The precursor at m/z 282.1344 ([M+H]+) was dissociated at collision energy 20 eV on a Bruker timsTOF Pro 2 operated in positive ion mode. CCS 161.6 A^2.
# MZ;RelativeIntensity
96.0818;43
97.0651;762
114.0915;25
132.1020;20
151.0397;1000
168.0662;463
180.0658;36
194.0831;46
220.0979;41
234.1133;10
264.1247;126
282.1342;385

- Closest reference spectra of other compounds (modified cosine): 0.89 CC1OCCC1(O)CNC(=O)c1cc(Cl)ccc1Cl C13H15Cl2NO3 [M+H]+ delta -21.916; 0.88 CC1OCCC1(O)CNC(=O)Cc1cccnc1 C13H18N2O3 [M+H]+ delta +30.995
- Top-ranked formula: C14H19NO5
- Which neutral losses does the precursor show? H2O (water) to 264.1247
- Top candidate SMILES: COc1cccc(C(=O)NCC2(O)CCOC2C)c1O
